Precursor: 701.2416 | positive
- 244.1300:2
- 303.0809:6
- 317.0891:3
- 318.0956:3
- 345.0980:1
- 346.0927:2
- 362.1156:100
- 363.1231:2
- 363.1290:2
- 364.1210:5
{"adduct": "[2M+Na]+", "formula": "C15H21N3O4S", "smiles": "CC(=O)NC(CC(=O)N1CCCC(O)(C(N)=O)C1)c1cccs1", "name": "1-[3-acetamido-3-(thiophen-2-yl)propanoyl]-3-hydroxypiperidine-3-carboxamide", "instrument": "Bruker timsTOF Pro 2", "collision_energy": "60 eV", "ccs": "254.6"}
